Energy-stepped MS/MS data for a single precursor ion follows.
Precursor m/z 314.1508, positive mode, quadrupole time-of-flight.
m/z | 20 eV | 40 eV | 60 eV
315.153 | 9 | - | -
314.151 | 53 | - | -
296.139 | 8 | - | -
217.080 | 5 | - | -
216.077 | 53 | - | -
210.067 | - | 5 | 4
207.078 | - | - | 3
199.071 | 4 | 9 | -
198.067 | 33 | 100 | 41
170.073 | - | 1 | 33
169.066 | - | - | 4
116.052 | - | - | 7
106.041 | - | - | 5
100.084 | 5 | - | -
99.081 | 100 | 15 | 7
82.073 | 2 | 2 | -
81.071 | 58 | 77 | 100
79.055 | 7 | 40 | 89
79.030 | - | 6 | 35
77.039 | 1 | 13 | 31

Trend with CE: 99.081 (C6H11O+) dominant early, 81.071 (C6H9+) dominant late.
1. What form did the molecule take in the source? [M+H]+
2. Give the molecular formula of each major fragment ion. 216.077 C11H10N3O2+, 198.067 C11H8N3O+, 170.073 C10H8N3+, 99.081 C6H11O+, 81.071 C6H9+, 79.055 C6H7+, 79.030 C4H3N2+, 77.039 C6H5+
3. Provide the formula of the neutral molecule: C17H19N3O3
4. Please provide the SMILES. O=C(Nc1ccccc1OCC1CCCCO1)c1cnccn1
